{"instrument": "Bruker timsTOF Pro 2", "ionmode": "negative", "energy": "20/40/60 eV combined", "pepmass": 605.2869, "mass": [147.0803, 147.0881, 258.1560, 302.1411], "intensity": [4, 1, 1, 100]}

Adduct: [2M-H]-
Formula: C17H21NO4
Fragments: 302.1411 C17H20NO4-, 147.0803 C10H11O-
Smiles: CC1(C)COc2c(C(=O)N3CCC(C(=O)O)CC3)cccc21
Name: 1-(3,3-dimethyl-2,3-dihydro-1-benzofuran-7-carbonyl)piperidine-4-carboxylic acid
